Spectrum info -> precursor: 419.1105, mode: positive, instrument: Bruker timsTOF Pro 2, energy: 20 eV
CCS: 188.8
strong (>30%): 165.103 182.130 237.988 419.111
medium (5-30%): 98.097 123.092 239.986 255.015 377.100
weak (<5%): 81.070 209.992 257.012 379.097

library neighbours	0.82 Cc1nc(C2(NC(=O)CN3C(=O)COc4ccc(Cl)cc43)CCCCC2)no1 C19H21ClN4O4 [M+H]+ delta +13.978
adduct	[M+H]+
candidate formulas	C18H19N4O6P (-2.4 ppm), C10H20F6N6OS2 (-2.9 ppm), C17H18ClF3N4O3 (+3.0 ppm), C16H19F5O7 (-4.5 ppm); 254 CHNOPSFCl formulas within 10 ppm
formula	C17H18ClF3N4O3
fragments	237.988 C8H4ClF3NO2+; 123.092 C7H11N2+; 98.097 C6H12N+
smiles	FC(F)(F)c1cc(Cl)c(=O)n(CC(=O)NC2(c3noc(C)n3)CCCCC2)c1
